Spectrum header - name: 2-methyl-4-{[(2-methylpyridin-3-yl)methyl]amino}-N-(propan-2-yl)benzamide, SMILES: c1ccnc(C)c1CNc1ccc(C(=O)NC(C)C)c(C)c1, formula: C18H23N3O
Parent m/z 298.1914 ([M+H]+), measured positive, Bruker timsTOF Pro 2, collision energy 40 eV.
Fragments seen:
77.0396 4 C6H5+
78.0344 2 C5H4N+
79.0547 4
106.0657 100 C7H8N+
108.0809 4 C7H10N+
134.0605 10 C8H8NO+
239.1183 8 C15H15N2O+
